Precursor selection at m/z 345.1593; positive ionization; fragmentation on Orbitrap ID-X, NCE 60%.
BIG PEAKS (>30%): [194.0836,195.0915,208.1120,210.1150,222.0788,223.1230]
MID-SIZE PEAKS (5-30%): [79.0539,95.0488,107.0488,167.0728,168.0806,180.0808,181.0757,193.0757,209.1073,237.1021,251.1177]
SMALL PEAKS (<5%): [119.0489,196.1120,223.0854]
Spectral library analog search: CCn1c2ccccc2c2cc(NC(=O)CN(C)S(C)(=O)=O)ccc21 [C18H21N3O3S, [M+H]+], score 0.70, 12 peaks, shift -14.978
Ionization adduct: [M+H]+
Formula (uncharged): C22H20N2O2
Assigned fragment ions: 222.0788 C14H10N2O+, 195.0915 C13H11N2+, 194.0836 C13H10N2+
Which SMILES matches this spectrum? CCn1c2ccccc2c2cc(NC(=O)COc3ccccc3)ccc21
